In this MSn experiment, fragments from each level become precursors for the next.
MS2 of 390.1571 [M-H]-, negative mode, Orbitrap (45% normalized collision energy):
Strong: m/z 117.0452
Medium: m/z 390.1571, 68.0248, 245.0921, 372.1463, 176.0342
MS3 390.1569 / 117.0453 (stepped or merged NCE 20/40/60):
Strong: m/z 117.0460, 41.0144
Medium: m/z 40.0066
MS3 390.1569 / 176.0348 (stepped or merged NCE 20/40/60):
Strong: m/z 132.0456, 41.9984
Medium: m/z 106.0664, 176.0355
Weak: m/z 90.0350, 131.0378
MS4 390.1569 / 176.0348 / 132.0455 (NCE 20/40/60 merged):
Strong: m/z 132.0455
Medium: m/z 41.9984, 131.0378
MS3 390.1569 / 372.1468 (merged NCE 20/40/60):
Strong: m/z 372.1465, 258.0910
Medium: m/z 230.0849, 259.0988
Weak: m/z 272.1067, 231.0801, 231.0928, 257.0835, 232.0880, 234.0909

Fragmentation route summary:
C21H20N5O3-, minus C14H15N3O3 gives C7H5N2-
C21H20N5O3-, minus H2O gives C21H18N5O2-
So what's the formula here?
C21H21N5O3
Please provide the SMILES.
O=C(c1cccc(NC(=O)c2ccc(-n3cnnc3)cc2)c1C)N1CCOCC1
